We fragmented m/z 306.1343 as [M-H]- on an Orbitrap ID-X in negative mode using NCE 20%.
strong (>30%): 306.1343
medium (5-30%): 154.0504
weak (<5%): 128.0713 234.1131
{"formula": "C16H21NO5", "fragments": "154.0504 C7H8NO3-", "groups": "carboxylic acid, amide, benzene ring", "smiles": "CCOc1ccccc1CNC(=O)C1CC(C)C(C(=O)O)O1"}
